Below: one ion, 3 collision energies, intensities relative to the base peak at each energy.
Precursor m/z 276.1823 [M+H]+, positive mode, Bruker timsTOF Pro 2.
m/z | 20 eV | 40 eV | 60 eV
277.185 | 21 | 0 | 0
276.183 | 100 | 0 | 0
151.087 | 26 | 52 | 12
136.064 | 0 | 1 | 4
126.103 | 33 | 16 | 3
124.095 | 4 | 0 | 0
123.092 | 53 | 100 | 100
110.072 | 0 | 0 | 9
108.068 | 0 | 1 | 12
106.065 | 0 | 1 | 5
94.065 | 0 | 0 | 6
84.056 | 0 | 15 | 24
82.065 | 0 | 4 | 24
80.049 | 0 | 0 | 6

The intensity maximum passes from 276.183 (C14H22N5O+) at low energy to 123.092 (C7H11N2+) at high energy.
MolecularFormula:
C14H21N5O
Suggested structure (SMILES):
N(C(=O)Cc1c(C)nn(C)c1C)c1cc(C(C)C)n[nH]1
Identified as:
N-[3-(propan-2-yl)-1H-pyrazol-5-yl]-2-(1,3,5-trimethyl-1H-pyrazol-4-yl)acetamide
